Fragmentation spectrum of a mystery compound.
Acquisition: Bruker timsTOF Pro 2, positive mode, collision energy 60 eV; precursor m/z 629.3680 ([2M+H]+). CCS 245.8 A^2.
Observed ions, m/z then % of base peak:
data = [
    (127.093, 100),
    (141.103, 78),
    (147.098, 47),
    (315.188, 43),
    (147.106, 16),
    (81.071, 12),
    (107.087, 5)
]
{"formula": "C16H24F2N2O2", "smiles": "C1CCN(C(=O)C2(CC)CCC(F)(F)CC2)C2CNC(=O)C12"}
